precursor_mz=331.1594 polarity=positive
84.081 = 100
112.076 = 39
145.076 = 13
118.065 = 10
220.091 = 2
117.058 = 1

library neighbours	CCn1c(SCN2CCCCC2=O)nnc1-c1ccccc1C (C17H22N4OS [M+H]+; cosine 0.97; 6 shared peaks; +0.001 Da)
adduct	[M+H]+
formula	C17H22N4OS
fragments	112.076 C6H10NO+; 84.081 C5H10N+
smiles	CCn1c(SCN2CCCCC2=O)nnc1-c1ccc(C)cc1
instrument	Bruker timsTOF Pro 2
collision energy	40 eV
ccs	179.7
